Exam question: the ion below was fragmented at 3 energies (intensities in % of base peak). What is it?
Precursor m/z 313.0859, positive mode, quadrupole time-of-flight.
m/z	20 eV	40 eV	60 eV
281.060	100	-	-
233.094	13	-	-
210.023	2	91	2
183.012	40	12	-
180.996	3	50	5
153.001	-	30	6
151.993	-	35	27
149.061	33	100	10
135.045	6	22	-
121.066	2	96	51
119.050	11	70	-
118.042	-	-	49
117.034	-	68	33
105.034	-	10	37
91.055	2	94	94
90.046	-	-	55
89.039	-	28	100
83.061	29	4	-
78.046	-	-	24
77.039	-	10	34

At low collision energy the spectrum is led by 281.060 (C12H13N2O4S+); at high energy, 89.039 (C7H5+) takes over.
What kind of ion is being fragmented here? [M+H]+. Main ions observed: 281.060 C12H13N2O4S+, 210.023 C9H8NO3S+, 183.012 C8H7O3S+, 180.996 C8H5O3S+, 153.001 C7H5O2S+, 151.993 C7H4O2S+, 149.061 C9H9O2+, 135.045 C8H7O2+. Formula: C13H16N2O5S. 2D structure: COC(=O)c1ccc(C)c(S(=O)(=O)N2CC(=O)N(C)C2)c1.
